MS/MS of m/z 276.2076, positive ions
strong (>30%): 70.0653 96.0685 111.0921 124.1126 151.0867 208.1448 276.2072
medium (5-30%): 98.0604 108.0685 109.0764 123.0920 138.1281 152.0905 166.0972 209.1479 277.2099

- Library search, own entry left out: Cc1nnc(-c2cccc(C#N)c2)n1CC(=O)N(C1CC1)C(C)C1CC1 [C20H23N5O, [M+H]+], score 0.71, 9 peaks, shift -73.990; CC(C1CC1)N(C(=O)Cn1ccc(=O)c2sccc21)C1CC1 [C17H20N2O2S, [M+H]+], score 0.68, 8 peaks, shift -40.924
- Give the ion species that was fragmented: [M+H]+
- Top-ranked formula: C16H25N3O
- Identify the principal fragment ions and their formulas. 208.1448 C11H18N3O+, 151.0867 C8H11N2O+, 124.1126 C8H14N+, 123.0920 C7H11N2+, 111.0921 C6H11N2+, 109.0764 C6H9N2+, 96.0685 C5H8N2+, 70.0653 C4H8N+
- RDBE: 6
- SMILES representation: O=C(Cn1ccnc1C(C)C)N(C1CCCC1)C1CC1
- Instrument: Bruker timsTOF Pro 2
- Which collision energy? 40 eV
- CCS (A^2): 169.3
